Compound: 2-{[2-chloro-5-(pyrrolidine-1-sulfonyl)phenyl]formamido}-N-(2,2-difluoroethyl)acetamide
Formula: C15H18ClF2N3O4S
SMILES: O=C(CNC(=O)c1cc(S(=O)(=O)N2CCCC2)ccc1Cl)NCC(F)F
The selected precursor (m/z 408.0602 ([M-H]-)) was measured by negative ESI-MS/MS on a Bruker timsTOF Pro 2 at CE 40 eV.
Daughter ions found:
mz,intensity
83.0247,5
123.0202,20
135.0368,2
143.0261,100
163.0326,39
195.0012,8
